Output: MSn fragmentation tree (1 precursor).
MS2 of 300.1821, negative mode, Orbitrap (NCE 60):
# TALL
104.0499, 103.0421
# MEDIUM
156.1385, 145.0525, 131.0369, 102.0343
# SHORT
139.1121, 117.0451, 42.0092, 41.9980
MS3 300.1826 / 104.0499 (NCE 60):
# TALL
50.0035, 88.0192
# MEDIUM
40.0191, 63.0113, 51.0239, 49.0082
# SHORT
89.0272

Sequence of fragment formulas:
C16H22N5O-, minus C9H16N4O gives C7H6N-
{"adduct": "[M-H]-", "formula": "C16H23N5O", "smiles": "CC(CC(=O)Nc1ccccc1-c1nn[nH]n1)CC(C)(C)C"}
